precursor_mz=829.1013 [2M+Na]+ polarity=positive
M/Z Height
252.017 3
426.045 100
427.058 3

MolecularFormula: C19H17NO5S2
Translate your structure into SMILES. O=C(c1cc2ccccc2oc1=O)N(Cc1cccs1)C1CCS(=O)(=O)C1
Instrument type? Bruker timsTOF Pro 2
CE: 60 eV
CCS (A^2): 274.1
